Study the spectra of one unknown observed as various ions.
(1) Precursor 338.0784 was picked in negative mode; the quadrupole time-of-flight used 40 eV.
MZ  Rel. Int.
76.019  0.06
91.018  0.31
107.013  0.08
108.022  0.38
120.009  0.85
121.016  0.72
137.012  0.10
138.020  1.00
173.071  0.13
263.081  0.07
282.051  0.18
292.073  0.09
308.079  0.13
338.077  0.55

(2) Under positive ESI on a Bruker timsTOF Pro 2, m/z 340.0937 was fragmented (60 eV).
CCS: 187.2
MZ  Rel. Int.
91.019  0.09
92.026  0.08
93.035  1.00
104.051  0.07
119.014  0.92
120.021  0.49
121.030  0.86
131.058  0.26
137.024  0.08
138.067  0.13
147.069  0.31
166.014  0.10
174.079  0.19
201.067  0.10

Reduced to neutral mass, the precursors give 339.0857 from 338.0784 as [M-H]-, 339.0864 from 340.0937 as [M+H]+.
1. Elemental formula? C17H13N3O5
2. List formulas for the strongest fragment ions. from the [M-H]- precursor, 308.079 C17H12N2O4-, 173.071 C10H9N2O-, 138.020 C6H4NO3-, 120.009 C6H2NO2-, 91.018 C6H3O-
3. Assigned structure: Cc1cnc(-c2cccc(NC(=O)c3ccc([N+](=O)[O-])c(O)c3)c2)o1
4. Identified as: 3-hydroxy-N-[3-(5-methyl-1,3-oxazol-2-yl)phenyl]-4-nitrobenzamide
